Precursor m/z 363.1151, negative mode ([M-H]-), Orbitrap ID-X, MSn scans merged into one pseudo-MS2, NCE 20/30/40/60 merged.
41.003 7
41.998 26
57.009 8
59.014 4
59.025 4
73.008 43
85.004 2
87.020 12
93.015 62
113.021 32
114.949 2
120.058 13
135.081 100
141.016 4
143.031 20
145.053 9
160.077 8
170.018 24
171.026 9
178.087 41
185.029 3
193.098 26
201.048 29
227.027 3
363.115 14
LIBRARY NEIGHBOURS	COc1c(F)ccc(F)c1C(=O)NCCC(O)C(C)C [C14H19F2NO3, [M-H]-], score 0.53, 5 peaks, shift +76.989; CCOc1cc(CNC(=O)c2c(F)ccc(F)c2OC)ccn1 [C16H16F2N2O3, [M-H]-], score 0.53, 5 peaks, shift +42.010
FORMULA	C18H18F2N2O4
SMILES	c1(C(=O)NNC(=O)C(O)c2cc(F)cc(F)c2)ccc(O)c(C)c1CC
